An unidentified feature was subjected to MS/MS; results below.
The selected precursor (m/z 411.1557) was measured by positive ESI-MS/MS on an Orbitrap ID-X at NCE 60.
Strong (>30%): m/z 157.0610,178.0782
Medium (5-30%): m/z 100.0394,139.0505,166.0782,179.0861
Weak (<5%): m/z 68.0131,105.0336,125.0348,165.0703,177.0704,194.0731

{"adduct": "[M+H]+", "formula": "C22H22N2O6", "name": "Darusentan", "smiles": "O=C(O)C(Oc1nc(OC)cc(OC)n1)C(OC)(c1ccccc1)c1ccccc1"}
